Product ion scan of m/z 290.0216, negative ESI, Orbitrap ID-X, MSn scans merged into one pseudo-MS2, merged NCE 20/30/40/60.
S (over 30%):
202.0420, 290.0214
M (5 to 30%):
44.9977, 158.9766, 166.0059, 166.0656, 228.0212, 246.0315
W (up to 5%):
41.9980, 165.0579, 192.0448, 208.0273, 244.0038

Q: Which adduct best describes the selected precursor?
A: [M-H]-
Q: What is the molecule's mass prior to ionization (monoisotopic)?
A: 291.0298
Q: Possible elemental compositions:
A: C9H10ClF4NO3 (+1.2 ppm), C14H10ClNO4 (-3.3 ppm), C7H6F5N3O4 (+3.5 ppm); 28 CHNOPSFCl formulas within 5 ppm
Q: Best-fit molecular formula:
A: C14H10ClNO4
Q: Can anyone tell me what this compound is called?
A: Lobenzarit
Q: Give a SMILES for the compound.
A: OC(=O)c1ccc(Cl)cc1Nc1ccccc1C(=O)O
